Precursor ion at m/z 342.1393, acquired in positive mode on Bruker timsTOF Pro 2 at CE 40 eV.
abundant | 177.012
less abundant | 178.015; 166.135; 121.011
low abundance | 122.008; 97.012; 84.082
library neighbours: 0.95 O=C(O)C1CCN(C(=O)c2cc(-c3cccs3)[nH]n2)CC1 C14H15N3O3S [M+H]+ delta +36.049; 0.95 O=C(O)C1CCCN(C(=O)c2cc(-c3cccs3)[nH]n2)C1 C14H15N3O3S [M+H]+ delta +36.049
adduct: [M+H]+
formula: C17H19N5OS
fragments: 177.012 C8H5N2OS+, 166.135 C9H16N3+
rdbe: 11
smiles: Cc1n[nH]cc1C1CCN(C(=O)c2cc(-c3cccs3)n[nH]2)CC1
name: 4-(3-methyl-1H-pyrazol-4-yl)-1-[3-(thiophen-2-yl)-1H-pyrazole-5-carbonyl]piperidine
